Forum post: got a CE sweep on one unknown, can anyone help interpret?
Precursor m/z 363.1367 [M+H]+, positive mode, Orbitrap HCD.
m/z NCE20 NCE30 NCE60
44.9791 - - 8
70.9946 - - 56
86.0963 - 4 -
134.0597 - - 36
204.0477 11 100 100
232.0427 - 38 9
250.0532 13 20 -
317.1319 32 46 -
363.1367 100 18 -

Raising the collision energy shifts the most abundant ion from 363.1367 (C18H23N2O4S+) to 204.0477 (C11H10NOS+).
Fragments	317.1319 C17H21N2O2S+; 232.0427 C12H10NO2S+; 204.0477 C11H10NOS+; 134.0597 C8H8NO+
Formula	C18H22N2O4S
Smiles	COc1ccccc1-c1nc(CC(=O)NC(CC(C)C)C(=O)O)cs1
